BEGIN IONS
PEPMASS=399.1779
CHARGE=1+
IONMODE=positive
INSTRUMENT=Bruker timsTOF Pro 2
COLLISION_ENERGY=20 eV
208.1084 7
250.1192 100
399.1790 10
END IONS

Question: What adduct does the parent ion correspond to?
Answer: [M+H]+
Question: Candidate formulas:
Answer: C19H22N6O4 (+0.9 ppm), C15H29F2N4O2PS (-2.7 ppm), C22H26F4S (+3.7 ppm), C15H27F5O6 (-5.4 ppm), C13H27ClN6O6 (+6.4 ppm); 112 CHNOPSFCl formulas within 10 ppm
Question: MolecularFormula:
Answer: C19H22N6O4
Question: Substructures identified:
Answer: amide; benzene ring; morpholine; imidazole; pyrimidine
Question: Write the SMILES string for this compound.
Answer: Cc1nc(N2CCOCC2)[nH]c(=O)c1CCC(=O)Nc1ccc2[nH]c(=O)[nH]c2c1
